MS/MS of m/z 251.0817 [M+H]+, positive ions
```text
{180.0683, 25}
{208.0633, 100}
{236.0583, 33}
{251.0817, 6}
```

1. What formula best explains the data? C15H10N2O2
2. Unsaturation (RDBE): 12
3. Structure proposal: c1cc2nccc3c4ccc(OC)cc4n(c1=O)c23
4. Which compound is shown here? 9-Methoxycanthin-6-one
5. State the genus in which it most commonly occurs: Eurycoma
6. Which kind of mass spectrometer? Orbitrap ID-X
7. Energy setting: NCE 60
